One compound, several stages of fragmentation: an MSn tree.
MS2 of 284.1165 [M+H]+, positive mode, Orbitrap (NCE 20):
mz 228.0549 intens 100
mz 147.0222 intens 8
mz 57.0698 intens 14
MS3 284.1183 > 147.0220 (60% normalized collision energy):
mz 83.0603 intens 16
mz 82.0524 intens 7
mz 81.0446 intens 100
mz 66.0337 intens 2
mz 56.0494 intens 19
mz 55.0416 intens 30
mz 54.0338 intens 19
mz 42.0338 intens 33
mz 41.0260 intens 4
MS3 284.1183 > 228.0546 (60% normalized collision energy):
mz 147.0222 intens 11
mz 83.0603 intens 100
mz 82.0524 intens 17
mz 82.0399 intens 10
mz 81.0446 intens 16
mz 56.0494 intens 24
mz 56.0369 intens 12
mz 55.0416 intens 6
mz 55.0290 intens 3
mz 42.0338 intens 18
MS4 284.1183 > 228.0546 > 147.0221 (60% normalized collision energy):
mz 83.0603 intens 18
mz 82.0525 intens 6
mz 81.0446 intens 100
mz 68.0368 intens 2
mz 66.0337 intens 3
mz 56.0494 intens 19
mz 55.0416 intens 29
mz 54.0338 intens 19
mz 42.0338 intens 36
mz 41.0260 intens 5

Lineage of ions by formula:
C11H18N5O2S+ -(C7H11N3)-> C4H7N2O2S+
C11H18N5O2S+ -(C4H8)-> C7H10N5O2S+ -(C3H3N3)-> C4H7N2O2S+
1. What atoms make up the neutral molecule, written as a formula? C11H17N5O2S
2. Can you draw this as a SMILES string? Cn1nccc1S(=O)(=O)Nc1cnn(C(C)(C)C)c1
3. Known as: N-(1-tert-butyl-1H-pyrazol-4-yl)-1-methyl-1H-pyrazole-5-sulfonamide
